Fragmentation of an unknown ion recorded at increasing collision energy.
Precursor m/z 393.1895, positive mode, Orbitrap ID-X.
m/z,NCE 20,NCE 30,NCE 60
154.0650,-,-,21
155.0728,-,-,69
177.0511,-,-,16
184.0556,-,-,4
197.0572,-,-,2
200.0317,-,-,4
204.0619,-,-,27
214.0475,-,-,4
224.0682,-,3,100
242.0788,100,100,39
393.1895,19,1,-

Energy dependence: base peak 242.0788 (C12H11F3NO+) at low CE -> 224.0682 (C12H9F3N+) at high CE.
What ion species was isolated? [M+H]+. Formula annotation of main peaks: 242.0788 C12H11F3NO+, 224.0682 C12H9F3N+, 204.0619 C12H8F2N+, 177.0511 C11H7F2+, 154.0650 C11H8N+. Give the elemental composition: C20H23F3N4O. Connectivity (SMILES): O=C(c1ccc(C(F)(F)F)cc1N1CCCC1)N1CCC(c2cn[nH]c2)CC1.
